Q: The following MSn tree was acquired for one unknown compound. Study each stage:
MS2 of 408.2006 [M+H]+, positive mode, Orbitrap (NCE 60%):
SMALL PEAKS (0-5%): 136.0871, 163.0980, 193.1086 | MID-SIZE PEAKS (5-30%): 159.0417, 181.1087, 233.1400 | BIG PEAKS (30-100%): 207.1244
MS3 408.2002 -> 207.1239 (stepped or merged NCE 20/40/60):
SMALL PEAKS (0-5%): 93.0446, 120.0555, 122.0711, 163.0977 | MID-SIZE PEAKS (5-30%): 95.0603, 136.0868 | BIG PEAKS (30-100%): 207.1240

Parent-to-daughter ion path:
C20H25F3N5O+ -(C10H10F3N)-> C10H15N4O+
What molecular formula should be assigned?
C20H24F3N5O
Assigned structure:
C1CN(Cc2cccc(C(F)(F)F)c2)CCN1c1nccc(N2CCOCC2)n1
